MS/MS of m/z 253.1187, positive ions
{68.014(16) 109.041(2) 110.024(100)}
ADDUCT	[M+H]+
NEUTRAL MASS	252.1110
FORMULA	C12H16N2O4
PRECURSOR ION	C12H17N2O4+
FRAGMENTS	110.024 C5H4NO2+; 68.014 C3H2NO+
SMILES	Cc1ocnc1C(=O)N(CCC(=O)O)CC1CC1
NAME	3-[N-(cyclopropylmethyl)-1-(5-methyl-1,3-oxazol-4-yl)formamido]propanoic acid
INSTRUMENT	Bruker timsTOF Pro 2
COLLISION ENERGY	60 eV
CCS	153.6
